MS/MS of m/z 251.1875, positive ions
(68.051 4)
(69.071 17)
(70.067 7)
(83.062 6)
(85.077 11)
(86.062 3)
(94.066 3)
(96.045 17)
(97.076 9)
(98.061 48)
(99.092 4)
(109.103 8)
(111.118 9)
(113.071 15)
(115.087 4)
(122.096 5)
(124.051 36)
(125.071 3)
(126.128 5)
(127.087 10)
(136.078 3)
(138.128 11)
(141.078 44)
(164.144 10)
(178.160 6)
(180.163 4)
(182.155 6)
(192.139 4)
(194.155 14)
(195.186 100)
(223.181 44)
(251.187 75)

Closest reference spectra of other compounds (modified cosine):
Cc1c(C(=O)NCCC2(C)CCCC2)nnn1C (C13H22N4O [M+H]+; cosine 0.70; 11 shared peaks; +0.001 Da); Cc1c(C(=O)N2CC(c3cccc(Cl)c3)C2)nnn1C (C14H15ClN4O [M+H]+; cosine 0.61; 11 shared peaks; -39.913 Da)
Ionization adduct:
[M+H]+
Molecule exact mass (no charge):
250.1794
Based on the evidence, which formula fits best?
C13H22N4O
Give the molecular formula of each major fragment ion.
141.078 C5H9N4O+; 124.051 C5H6N3O+; 98.061 C5H8NO+; 96.045 C5H6NO+; 69.071 C5H9+
Structure, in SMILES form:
Cc1c(C(=O)NCC2CCCC2(C)C)nnn1C
Instrument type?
Bruker timsTOF Pro 2
Which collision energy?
20/40/60 eV combined
Collision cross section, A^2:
164.2
